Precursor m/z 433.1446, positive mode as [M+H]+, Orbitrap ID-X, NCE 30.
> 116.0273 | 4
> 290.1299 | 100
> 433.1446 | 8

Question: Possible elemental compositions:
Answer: C30H16N4 (-0.4 ppm), C19H21FN6O3S (-1.5 ppm), C14H24N8O4S2 (+2.6 ppm), C16H27F2O9P (+2.9 ppm), C21H25ClN4O2S (-3.1 ppm); 111 CHNOPSFCl formulas within 5 ppm
Question: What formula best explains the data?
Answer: C19H21FN6O3S
Question: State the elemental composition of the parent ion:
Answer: C19H22FN6O3S+
Question: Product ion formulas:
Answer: 290.1299 C15H17FN3O2+, 116.0273 C3H6N3S+
Question: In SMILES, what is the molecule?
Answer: Cc1nnc(NC(=O)CN2CCC3(CC2)NC(=O)N(Cc2ccc(F)cc2)C3=O)s1
